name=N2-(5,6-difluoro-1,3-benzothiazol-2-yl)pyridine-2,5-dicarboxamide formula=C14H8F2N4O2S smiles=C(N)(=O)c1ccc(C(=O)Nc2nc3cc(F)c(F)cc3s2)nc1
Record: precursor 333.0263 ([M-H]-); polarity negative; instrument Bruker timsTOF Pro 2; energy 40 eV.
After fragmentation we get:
(183.992, 100) C7H2F2N2S-
(290.021, 12) C13H6F2N3OS-
(333.025, 8) C14H7F2N4O2S-
(185.983, 7)
(210.977, 3) C8HF2N2OS-
(163.985, 3) C7HFN2S-
(305.028, 3) C13H7F2N4OS-
(156.980, 2)
Collision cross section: 183.6
